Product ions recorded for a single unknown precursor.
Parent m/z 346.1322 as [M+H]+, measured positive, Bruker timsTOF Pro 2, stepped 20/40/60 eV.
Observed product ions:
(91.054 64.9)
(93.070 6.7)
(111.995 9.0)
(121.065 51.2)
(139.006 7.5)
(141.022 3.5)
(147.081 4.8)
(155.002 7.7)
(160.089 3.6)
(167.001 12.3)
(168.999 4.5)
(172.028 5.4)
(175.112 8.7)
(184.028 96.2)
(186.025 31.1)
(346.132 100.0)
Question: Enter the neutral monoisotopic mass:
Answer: 345.1244
Question: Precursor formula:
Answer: C18H21ClN3O2+
Question: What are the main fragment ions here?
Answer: 184.028 C7H7ClN3O+; 175.112 C12H15O+; 167.001 C7H4ClN2O+; 155.002 C6H4ClN2O+; 139.006 C6H4ClN2+; 121.065 C8H9O+; 111.995 C5H3ClN+; 91.054 C7H7+
Question: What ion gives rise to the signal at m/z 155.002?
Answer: C6H4ClN2O+
Question: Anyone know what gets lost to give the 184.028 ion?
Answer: C11H14O
Question: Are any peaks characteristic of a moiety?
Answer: 91.054 = benzyl/tropylium
Question: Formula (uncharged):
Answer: C18H20ClN3O2
Question: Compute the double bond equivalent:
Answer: 10
Question: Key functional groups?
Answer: amide; methoxy; aniline nitrogen; benzene ring; pyridine; pyrrolidine; aryl chloride
Question: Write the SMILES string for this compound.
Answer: COc1ccccc1CC1CCCN1c1ncc(C(N)=O)cc1Cl
